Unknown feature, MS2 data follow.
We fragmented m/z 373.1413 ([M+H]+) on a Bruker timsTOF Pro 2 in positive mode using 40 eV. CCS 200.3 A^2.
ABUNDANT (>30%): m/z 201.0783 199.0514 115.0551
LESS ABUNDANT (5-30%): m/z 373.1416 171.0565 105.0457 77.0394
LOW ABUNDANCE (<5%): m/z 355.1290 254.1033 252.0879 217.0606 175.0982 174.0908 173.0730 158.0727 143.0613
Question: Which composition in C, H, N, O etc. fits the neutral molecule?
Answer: C20H16N6O2
Question: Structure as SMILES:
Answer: Cn1cnnc1-c1cccc(NC(=O)c2ccc(=O)n(-c3ccccc3)n2)c1
Question: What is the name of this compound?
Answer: N-[3-(4-methyl-4H-1,2,4-triazol-3-yl)phenyl]-6-oxo-1-phenyl-1,6-dihydropyridazine-3-carboxamide
